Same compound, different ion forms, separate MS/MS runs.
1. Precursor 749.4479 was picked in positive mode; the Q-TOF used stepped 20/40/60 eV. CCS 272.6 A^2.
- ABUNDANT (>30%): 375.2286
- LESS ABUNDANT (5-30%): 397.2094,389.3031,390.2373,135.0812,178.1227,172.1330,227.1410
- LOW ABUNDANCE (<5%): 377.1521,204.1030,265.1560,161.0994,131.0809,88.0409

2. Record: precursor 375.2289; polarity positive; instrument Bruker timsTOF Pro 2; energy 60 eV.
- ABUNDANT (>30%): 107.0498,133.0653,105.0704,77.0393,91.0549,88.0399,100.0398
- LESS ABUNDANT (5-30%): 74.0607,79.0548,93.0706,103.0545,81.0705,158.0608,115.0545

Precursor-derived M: 374.2203 from 749.4479 as [2M+H]+, 374.2216 from 375.2289 as [M+H]+.
Q: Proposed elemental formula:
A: C21H30N2O4
Q: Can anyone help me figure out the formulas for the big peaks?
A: from the [2M+H]+ precursor, 375.2286 C21H31N2O4+; 204.1030 C12H14NO2+; 178.1227 C11H16NO+; 172.1330 C9H18NO2+; 135.0812 C9H11O+
Q: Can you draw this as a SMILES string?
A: CCOc1ccc(C2CC2NC(=O)N2CCOC3(CCOCC3)CC2)cc1
Q: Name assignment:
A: N-[(1R,2S)-2-(4-ethoxyphenyl)cyclopropyl]-3,7-dioxa-10-azaspiro[5.6]dodecane-10-carboxamide
